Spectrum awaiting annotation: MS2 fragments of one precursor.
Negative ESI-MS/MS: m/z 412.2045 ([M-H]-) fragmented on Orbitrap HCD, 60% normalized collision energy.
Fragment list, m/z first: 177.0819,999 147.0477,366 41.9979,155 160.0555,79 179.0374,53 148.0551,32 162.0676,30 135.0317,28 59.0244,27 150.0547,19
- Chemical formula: C23H28FN3O3
- Best-matching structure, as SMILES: COc1ccc(C(NC(=O)NCCc2c[nH]c3ccc(F)cc23)C(C)C)cc1OC
